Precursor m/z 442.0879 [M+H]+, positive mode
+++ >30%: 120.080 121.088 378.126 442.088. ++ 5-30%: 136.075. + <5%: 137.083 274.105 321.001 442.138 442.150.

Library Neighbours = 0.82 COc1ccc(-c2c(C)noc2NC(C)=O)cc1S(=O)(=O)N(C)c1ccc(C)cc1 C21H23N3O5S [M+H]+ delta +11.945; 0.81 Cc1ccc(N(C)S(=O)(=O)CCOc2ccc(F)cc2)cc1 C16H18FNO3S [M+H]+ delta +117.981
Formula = C21H19N3O4S2
Neutral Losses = O2S (sulfur dioxide) to 378.126
Smiles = Cc1ccc(C)c(NS(=O)(=O)c2ccc(NC3=NS(=O)(=O)c4ccccc43)cc2)c1
Name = N-(2,5-dimethylphenyl)-4-[(1,1-dioxido-1,2-benzisothiazol-3-yl)amino]benzenesulfonamide
Instrument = Orbitrap ID-X
Collision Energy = NCE 20%
